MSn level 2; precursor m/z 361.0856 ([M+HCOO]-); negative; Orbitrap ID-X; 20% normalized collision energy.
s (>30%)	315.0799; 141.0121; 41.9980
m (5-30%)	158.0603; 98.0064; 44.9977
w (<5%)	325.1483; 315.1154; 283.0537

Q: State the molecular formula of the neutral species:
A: C16H16N2O3S
Q: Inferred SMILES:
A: COC(CNC(=O)Nc1cccs1)c1cc2ccccc2o1
